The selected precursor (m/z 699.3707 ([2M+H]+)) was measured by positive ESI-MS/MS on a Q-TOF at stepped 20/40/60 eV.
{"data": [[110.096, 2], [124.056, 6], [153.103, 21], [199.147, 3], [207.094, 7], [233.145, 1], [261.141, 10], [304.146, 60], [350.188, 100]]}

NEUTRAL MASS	349.1802
FORMULA	C18H24FN3O3
GROUPS	lactam; tertiary amine; carbamate; benzene ring; piperidine; aryl fluoride
SMILES	O(CC)C(=O)NC1CCN(C2CCN(c3ccccc3F)C2=O)CC1
